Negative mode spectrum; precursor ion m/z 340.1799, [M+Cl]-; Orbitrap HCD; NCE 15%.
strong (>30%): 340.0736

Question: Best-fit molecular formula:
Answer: C17H27N3O2
